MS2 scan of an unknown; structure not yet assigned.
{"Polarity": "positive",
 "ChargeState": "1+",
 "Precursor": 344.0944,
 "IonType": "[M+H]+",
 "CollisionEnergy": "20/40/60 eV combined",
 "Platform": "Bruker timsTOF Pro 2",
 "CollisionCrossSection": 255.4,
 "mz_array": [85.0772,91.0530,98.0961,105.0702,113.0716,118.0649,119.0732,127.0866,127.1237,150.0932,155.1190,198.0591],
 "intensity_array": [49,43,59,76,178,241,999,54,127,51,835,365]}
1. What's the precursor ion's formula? C15H20Cl2N3O2+
2. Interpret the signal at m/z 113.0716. C5H9N2O+
3. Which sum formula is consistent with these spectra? C15H19Cl2N3O2
4. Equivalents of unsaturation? 7
5. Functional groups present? amide, lactam, tertiary amine, benzene ring, aryl chloride
6. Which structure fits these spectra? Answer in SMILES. O=C(CN(CCC)C1CCNC1=O)Nc1cc(Cl)ccc1Cl
